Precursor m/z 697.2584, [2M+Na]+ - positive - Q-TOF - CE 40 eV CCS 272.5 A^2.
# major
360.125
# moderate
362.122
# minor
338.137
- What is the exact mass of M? 337.1348
- Write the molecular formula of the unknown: C17H23NO4S
